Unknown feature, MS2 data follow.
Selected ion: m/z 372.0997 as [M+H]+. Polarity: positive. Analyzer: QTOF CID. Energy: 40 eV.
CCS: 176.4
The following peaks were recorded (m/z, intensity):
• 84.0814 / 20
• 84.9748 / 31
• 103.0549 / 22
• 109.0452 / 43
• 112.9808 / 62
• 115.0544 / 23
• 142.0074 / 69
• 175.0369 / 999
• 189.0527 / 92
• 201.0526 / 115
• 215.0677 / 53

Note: [M+H]+ assumed; M = 372.0997 - 1.0073 = 371.0924 Da.
Mass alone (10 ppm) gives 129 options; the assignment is C16H16F3N3O2S, error +2.4 ppm, RDBE 9.
What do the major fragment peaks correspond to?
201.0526 C10H8F3O+, loss of C6H9N3OS
189.0527 C9H8F3O+, loss of C7H9N3OS
175.0369 C8H6F3O+, loss of C8H11N3OS
142.0074 C4H4N3OS+, loss of C12H13F3O
112.9808 C3HN2OS+, loss of C13H16F3NO
The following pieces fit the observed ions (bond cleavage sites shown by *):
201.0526 *C(*)(C)Cc1ccc(OC(F)(F)F)cc1
175.0369 *Cc1ccc(OC(F)(F)F)cc1
142.0074 *CN(*)C(=O)c1csnn1
112.9808 *C(=O)c1csnn1
The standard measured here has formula C16H16F3N3O2S and structure CC1(Cc2ccc(OC(F)(F)F)cc2)CCCN1C(=O)c1csnn1.
